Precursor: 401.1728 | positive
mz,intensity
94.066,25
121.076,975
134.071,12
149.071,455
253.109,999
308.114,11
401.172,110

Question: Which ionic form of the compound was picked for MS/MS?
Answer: [M+H]+
Question: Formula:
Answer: C22H20N6O2
Question: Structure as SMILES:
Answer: c1(-c2ccc(NC(=O)Nc3ccccc3)cc2)noc(C2CCc3cn[nH]c3C2)n1
Question: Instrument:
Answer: Bruker timsTOF Pro 2
Question: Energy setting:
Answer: 20 eV
Question: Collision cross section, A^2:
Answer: 199.0
